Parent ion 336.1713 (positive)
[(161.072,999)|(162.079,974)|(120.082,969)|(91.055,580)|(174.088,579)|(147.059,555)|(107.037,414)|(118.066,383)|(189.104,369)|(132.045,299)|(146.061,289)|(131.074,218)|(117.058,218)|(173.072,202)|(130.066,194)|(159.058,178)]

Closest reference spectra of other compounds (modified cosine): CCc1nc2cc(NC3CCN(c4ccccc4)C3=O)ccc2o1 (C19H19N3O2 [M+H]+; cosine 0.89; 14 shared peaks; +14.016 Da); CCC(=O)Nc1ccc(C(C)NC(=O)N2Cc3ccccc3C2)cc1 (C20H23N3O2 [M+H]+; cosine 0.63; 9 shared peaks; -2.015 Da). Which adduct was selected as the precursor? [M+H]+. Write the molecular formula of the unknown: C20H21N3O2. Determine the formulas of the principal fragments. 162.079 C9H10N2O+; 161.072 C9H9N2O+; 120.082 C8H10N+. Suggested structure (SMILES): c1cc(N2CCC(Nc3ccc4oc(CC)nc4c3)C2=O)ccc1C. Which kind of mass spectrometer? Bruker timsTOF Pro 2. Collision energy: 60 eV. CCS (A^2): 192.1.
